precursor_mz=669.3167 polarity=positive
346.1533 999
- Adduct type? [2M+Na]+
- What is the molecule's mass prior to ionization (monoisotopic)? 323.1634
- Predicted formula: C19H21N3O2
- What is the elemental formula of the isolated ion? C38H42N6NaO4+
- Which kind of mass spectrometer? Bruker timsTOF Pro 2
- Collision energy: 40 eV
- Collision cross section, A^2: 272.0
